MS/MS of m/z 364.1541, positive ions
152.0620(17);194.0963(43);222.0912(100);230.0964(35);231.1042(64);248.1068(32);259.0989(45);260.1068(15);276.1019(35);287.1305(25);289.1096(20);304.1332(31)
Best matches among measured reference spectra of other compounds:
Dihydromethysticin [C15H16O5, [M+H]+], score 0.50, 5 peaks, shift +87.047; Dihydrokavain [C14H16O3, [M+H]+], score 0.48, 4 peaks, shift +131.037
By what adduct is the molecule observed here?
[M+H]+
Empirical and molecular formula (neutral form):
C22H21NO4
Best-matching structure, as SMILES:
COC(=O)C(O)c1c(C)nc2ccccc2c1-c1ccc2c(c1)CCCO2
MS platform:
Orbitrap ID-X, MSn scans merged into one pseudo-MS2
Which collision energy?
NCE 20/40/60 merged
